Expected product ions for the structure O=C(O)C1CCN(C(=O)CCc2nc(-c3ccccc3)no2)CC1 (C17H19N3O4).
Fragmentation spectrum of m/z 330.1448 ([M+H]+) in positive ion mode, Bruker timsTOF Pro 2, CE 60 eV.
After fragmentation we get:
77.039 329 C6H5+
82.066 542 C5H8N+
84.081 999 C5H10N+
94.066 173 C6H8N+
95.049 114 C6H7O+
110.060 846 C6H8NO+
112.076 884 C6H10NO+
119.061 505 C7H7N2+
128.050 108 C9H6N+
128.071 499 C6H10NO2+
130.066 147 C9H8N+
130.087 171 C6H12NO2+
138.055 164 C7H8NO2+
156.066 317 C7H10NO3+
156.103 421 C8H14NO2+
184.097 380 C9H14NO3+
